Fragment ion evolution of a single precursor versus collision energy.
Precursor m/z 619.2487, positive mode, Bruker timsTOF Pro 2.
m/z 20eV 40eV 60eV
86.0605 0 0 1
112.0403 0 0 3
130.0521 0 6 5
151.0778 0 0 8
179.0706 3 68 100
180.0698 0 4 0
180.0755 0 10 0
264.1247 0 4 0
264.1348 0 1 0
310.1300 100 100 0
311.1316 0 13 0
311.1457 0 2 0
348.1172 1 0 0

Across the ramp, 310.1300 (C15H20NO6+) is the base peak at the low end and 179.0706 (C10H11O3+) at the high end.
Give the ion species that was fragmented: [2M+H]+
Empirical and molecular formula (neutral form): C15H19NO6
What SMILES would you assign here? COc1cc(C)c(C(=O)N2CCOC(C(=O)O)C2)cc1OC
